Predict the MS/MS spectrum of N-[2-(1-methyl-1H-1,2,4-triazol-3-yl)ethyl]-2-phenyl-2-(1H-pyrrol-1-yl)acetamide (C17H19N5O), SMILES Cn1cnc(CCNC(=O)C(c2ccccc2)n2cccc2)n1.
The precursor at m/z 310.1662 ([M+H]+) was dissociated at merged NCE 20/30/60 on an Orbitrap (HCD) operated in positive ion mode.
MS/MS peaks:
54.0338 3
57.0447 6
91.0542 29
96.0444 3
106.0651 4
110.0713 100
125.0822 2
127.0977 30
128.0621 3
129.0699 19
156.0807 83
184.0756 82
215.1294 80
243.1241 50
310.1661 37
